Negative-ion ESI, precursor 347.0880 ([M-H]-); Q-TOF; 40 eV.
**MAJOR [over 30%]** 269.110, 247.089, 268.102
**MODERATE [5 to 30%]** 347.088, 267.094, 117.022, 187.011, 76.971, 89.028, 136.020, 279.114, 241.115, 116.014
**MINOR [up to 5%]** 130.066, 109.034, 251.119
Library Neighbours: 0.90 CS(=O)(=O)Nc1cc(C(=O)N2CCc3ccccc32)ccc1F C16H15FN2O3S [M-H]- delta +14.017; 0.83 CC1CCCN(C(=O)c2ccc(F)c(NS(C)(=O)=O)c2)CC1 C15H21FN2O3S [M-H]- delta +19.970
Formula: C17H17FN2O3S
Precursor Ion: C17H16FN2O3S-
Fragments: 269.110 C16H14FN2O-, 268.102 C16H13FN2O-, 267.094 C16H12FN2O-
Smiles: CS(=O)(=O)Nc1cc(C(=O)N2CCCc3ccccc32)ccc1F
